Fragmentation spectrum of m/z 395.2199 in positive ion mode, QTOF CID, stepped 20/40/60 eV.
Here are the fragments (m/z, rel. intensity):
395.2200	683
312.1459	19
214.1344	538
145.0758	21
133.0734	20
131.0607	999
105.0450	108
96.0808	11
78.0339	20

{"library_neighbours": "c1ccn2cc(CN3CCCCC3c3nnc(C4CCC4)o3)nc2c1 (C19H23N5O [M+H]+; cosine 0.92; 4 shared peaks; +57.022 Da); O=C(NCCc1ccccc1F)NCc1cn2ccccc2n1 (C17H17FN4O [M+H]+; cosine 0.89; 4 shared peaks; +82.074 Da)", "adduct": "[M+H]+", "neutral_mass": "394.2117", "formula": "C21H26N6O2", "fragments": "214.1344 C13H16N3+; 131.0607 C8H7N2+; 105.0450 C6H5N2+", "groups": "tertiary amine; pyridine; piperidine; morpholine; imidazole", "smiles": "C1COCCN1c1cnn(C2CCCN(Cc3cn4ccccc4n3)C2)c(=O)c1", "name": "2-[1-({imidazo[1,2-a]pyridin-2-yl}methyl)piperidin-3-yl]-5-(morpholin-4-yl)-2,3-dihydropyridazin-3-one"}
